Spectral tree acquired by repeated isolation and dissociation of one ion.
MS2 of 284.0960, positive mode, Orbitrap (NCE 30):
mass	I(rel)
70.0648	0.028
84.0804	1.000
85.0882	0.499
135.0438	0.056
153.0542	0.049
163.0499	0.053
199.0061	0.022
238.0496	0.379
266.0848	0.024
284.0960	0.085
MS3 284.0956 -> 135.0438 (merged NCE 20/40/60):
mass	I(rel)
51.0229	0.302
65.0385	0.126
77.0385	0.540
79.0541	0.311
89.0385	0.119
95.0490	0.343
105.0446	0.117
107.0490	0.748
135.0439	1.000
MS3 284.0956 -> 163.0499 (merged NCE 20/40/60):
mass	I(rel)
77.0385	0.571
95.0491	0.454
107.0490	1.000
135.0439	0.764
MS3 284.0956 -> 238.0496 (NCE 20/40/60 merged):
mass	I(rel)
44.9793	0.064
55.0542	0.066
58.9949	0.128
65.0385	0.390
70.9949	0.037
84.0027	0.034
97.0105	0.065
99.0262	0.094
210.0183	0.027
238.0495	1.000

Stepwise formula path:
C13H18NO4S+ -(C5H11NO2S)-> C8H7O2+
{"adduct": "[M+H]+", "formula": "C13H17NO4S", "smiles": "Cc1ccc(C(=O)O)cc1S(=O)(=O)N1CCCCC1"}
